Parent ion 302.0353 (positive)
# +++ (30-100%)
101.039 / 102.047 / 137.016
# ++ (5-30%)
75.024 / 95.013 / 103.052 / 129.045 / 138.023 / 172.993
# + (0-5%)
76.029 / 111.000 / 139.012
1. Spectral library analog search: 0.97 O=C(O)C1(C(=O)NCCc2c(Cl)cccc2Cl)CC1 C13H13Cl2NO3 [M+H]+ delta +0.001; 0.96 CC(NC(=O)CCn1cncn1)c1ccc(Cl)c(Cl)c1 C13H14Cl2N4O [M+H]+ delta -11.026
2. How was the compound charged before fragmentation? [M+H]+
3. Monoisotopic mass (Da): 301.0272
4. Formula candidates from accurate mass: C14H8ClF4N (-0.4 ppm), C13H13Cl2NO3 (+2.6 ppm), C7H13FN3O5PS (-5.8 ppm), C9H13F2NO4S2 (+8.7 ppm), C8H11Cl2F2N5O (-9.5 ppm); 60 CHNOPSFCl formulas within 10 ppm
5. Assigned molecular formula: C13H13Cl2NO3
6. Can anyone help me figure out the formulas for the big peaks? 172.993 C8H7Cl2+; 137.016 C8H6Cl+; 102.047 C8H6+; 101.039 C8H5+; 75.024 C6H3+
7. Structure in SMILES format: O=C(O)C1(C(=O)NCCc2ccc(Cl)cc2Cl)CC1
8. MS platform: Bruker timsTOF Pro 2
9. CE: 60 eV
10. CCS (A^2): 164.3
